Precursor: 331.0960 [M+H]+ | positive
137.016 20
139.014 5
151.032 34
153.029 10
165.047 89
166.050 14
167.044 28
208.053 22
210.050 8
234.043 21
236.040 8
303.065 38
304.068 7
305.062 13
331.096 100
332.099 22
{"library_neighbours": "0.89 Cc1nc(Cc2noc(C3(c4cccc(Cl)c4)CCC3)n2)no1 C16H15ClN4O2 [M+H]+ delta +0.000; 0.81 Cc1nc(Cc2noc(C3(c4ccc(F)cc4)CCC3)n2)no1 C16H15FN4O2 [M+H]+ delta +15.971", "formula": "C16H15ClN4O2", "neutral_losses": "C2H4 (ethylene) to 303.065", "smiles": "Cc1nc(Cc2noc(C3(c4ccc(Cl)cc4)CCC3)n2)no1", "instrument": "Bruker timsTOF Pro 2", "collision_energy": "20 eV", "ccs": "172.3"}
